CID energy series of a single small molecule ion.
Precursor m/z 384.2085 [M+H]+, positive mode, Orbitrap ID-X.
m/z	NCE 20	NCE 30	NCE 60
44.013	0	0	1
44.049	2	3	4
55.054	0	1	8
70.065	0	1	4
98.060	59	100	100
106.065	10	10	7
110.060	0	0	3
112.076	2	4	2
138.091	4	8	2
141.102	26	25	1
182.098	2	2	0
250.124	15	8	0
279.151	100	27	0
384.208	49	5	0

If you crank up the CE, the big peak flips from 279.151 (C15H20FN2O2+) to 98.060 (C5H8NO+).
FRAGMENTS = 279.151 C15H20FN2O2+; 250.124 C14H17FNO2+; 141.102 C7H13N2O+; 106.065 C7H8N+; 98.060 C5H8NO+
FORMULA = C22H26FN3O2
CLASS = Azaspirodecane derivatives
SMILES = O=C1NCN(c2ccccc2)C12CCN(CCCOc1ccc(F)cc1)CC2
NAME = Spiramide
MAIN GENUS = Spiraea
